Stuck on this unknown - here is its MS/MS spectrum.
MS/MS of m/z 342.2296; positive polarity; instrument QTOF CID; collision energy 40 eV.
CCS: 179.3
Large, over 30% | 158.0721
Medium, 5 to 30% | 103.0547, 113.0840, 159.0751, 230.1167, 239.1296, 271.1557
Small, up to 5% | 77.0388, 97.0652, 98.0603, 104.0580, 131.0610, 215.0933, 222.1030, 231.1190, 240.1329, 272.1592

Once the [M+H]+ adduct is accounted for, M = 342.2296 - 1.0073 = 341.2223 Da.
Candidate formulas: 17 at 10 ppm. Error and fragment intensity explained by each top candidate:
C16H28FN5O2 -1.1 ppm, 23%
C19H27N5O +2.2 ppm, 89%
C17H32N3O2P -2.6 ppm, 16%
C18H31NO5 +6.2 ppm, 21%
C16H31N5OS -7.6 ppm, 15%
Going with C19H27N5O here - most fragments fit it, +2.2 ppm off, RDBE 9.
My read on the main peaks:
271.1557 C15H19N4O+, loss of pyrrolidine (C4H9N)
239.1296 C14H15N4+, loss of C5H13NO
230.1167 C12H14N4O+, loss of C7H14N
158.0721 C9H8N3+, loss of C10H20N2O
97.0652 C6H9O+, loss of C13H19N5
Proposed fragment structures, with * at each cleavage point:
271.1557 *CC1CC(OC)CN1Cc1cnn(-c2ccccc2)n1
239.1296 *CC1CC(*)CN1Cc1cnn(-c2ccccc2)n1
230.1167 *C(CN(*)Cc1cnn(-c2ccccc2)n1)OC
158.0721 *Cc1cnn(-c2ccccc2)n1
Record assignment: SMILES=C1CCCN1CC1CC(OC)CN1Cc1cnn(-c2ccccc2)n1; formula=C19H27N5O
